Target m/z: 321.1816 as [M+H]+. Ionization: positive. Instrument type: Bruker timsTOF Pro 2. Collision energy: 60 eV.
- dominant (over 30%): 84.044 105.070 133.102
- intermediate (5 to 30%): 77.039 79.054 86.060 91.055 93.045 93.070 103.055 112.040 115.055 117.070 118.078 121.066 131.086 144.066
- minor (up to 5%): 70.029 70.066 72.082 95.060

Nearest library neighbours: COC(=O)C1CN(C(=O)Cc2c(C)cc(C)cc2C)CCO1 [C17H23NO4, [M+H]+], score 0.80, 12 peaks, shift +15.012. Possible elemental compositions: C14H25FN2O5 (-1.3 ppm), C17H24N2O4 (+2.2 ppm), C15H26F2N2OS (+2.9 ppm), C15H29O5P (-2.9 ppm), C11H25N6O3P (+5.5 ppm); 27 CHNOPSFCl formulas within 10 ppm. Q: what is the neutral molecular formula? C17H24N2O4. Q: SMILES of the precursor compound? COC(=O)C1CN(C(=O)NCc2c(C)cc(C)cc2C)CCO1.
